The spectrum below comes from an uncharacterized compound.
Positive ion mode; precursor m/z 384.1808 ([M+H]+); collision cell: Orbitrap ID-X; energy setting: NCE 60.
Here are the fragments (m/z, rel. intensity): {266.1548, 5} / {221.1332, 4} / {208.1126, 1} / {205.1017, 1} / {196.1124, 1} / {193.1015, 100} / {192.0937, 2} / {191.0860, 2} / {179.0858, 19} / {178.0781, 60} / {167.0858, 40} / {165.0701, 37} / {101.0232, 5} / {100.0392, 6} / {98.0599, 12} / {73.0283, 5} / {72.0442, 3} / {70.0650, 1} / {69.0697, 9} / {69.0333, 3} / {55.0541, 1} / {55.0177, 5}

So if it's [M+H]+, the molecule itself is 384.1808 - 1.0073 = 383.1735 Da.
31 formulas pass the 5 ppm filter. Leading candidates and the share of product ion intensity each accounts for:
C22H25NO5 +0.7 ppm, 100%
C23H29NS2 -1.6 ppm, 87%
C23H21N5O -2.8 ppm, 95%
C23H26FNOS +4.2 ppm, 95%
Note: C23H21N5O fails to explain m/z 100.0392, but C22H25NO5 accounts for it as C4H6NO2+.
Fragment-based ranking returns C22H25NO5; error = +0.7 ppm, RDBE = 11.
Explaining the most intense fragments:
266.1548 C18H20NO+, loss of C4H6O4
193.1015 C15H13+, loss of C7H13NO5
179.0858 C14H11+, loss of C8H15NO5
178.0781 C14H10+, loss of C8H16NO5
167.0858 C13H11+, loss of C9H15NO5
165.0701 C13H9+, loss of C9H17NO5
100.0392 C4H6NO2+, loss of C18H20O3
98.0599 C5H8NO+, loss of C17H18O4
69.0697 C5H9+, loss of C17H17NO5
Fragment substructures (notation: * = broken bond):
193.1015 *CC(*)Cc1ccc(-c2ccccc2)cc1
179.0858 *C(*)Cc1ccc(-c2ccccc2)cc1
178.0781 *C(*)Cc1ccc(-c2ccccc2)cc1
167.0858 *Cc1ccc(-c2ccccc2)cc1
Record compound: Sacubitrilat [C22H25NO5] CC(CC(Cc1ccc(-c2ccccc2)cc1)NC(=O)CCC(=O)O)C(=O)O
